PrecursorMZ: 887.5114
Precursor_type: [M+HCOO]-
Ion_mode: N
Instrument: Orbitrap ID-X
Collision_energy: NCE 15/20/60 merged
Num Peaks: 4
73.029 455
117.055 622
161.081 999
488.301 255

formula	C43H74N2O14
fragments	488.301 C28H42NO6-, 161.081 C7H13O4-, 117.055 C5H9O3-, 73.029 C3H5O2-
class	Organooxygen compounds / Carbohydrates and carbohydrate conjugates
groups	lactone; aldehyde; alcohol; methoxy; tertiary amine; glycoside
smiles	CN(C)C1CCC(OC2C=CC=CCC(C)OC(=O)CC(O)C(OC)C(OC3OC(C)C(OC4CC(C)(O)C(O)C(C)O4)C(N(C)C)C3O)C(CC=O)CC2C)OC1C
name	Spiramycin
